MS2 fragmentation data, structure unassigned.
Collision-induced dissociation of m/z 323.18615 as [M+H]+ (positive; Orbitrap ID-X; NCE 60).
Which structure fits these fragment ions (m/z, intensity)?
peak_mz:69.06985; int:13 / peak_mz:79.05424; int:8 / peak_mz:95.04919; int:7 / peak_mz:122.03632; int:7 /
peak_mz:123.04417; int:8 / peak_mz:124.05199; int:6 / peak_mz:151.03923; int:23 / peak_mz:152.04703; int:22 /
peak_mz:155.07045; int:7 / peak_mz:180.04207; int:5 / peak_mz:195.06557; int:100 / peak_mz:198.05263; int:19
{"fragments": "195.06557 C10H11O4+, 152.04703 C8H8O3+, 151.03923 C8H7O3+", "formula": "C18H26O5", "rdbe": "6", "smiles": "COc1cc(OC)c(C(=O)OC2CC(C)CC(C)C2)cc1OC"}
